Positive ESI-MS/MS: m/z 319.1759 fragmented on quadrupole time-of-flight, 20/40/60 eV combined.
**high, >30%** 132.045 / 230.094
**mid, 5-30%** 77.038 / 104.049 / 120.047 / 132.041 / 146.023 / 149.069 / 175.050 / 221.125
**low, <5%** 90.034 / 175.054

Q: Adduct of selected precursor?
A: [M+H]+
Q: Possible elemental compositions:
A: C14H24F2N4S (-1.1 ppm), C16H22N4O3 (-1.8 ppm), C9H19FN10O2 (+3.1 ppm); 24 CHNOPSFCl formulas within 10 ppm
Q: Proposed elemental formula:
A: C16H22N4O3
Q: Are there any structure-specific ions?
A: 77.038 = phenyl
Q: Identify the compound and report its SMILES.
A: CCc1nnc(CNc2ccc(C(=O)NC(CC)CO)cc2)o1
